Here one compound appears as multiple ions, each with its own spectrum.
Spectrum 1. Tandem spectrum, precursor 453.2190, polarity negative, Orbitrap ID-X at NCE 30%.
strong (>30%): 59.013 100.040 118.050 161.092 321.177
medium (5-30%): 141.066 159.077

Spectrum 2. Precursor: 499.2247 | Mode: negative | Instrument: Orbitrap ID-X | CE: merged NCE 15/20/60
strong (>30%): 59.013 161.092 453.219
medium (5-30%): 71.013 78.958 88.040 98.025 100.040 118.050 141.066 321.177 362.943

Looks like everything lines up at 454.2263 from 453.2190 as [M-H]-; 454.2265 from 499.2247 as [M+HCOO]- neutral.
Give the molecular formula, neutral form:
C17H34N4O10
Major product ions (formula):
from the [M+HCOO]- precursor, 453.219 C17H33N4O10-; 321.177 C12H25N4O6-; 161.092 C6H13N2O3-; 100.040 C4H6NO2-; 59.013 C2H3O2-
State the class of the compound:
Organooxygen compounds / Carbohydrates and carbohydrate conjugates
Biosynthetic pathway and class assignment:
Carbohydrates / Polyols / Amino cyclitols
Putative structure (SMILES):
NCC1OC(OC2C(N)CC(N)C(O)C2OC2OC(CO)C(O)C2O)C(N)C(O)C1O
Name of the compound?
ribostamycin
Reference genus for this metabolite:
Streptomyces
